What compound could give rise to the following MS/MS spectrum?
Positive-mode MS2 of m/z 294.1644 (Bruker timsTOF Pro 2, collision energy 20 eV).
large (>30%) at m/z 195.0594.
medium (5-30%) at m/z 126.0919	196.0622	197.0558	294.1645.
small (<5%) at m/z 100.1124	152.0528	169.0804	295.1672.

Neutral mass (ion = [M+H]+): 294.1644 - 1.0073 = 293.1571 Da.
The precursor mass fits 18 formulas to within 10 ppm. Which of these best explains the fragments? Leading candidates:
C12H24FN3O2S -0.7 ppm, 10%
C15H23N3OS +3.2 ppm, 84%
C14H25ClFNO2 +4.6 ppm, 84%
C11H23N3O6 -5.3 ppm, 9%
Parsimony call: C15H23N3OS (+3.2 ppm, RDBE 6) beats C14H25ClFNO2, which covers the fragments equally but needs more heteroatom kinds.
Annotated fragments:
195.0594 C9H11N2OS+, loss of C6H13N
126.0919 C7H12NO+, loss of C8H12N2S
The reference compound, c1(C2CCCN2C(=O)N(C)C2CCCC2)csc(C)n1, has the formula C15H23N3OS.
